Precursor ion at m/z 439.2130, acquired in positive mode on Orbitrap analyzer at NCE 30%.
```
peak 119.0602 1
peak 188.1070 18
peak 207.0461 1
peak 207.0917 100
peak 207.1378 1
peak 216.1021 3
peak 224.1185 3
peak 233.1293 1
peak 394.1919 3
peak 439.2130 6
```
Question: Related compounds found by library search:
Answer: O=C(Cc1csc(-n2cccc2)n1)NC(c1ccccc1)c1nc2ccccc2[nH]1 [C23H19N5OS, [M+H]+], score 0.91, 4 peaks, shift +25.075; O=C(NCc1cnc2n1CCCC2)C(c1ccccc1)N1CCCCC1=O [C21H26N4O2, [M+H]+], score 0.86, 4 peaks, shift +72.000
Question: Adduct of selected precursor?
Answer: [M+H]+
Question: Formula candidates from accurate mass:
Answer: C27H26N4O2 (+0.3 ppm), C18H32ClFN4O5 (+2.7 ppm), C21H36F2O3S2 (-3.8 ppm), C17H27FN10OS (-3.8 ppm), C21H28F2N4O4 (-4.9 ppm); 75 CHNOPSFCl formulas within 5 ppm
Question: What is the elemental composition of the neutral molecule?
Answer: C27H26N4O2
Question: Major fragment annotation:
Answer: 207.0917 C14H11N2+, 188.1070 C12H14NO+
Question: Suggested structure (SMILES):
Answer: COCCn1cc(CC(=O)NC(c2ccccc2)c2nc3ccccc3[nH]2)c2ccccc21
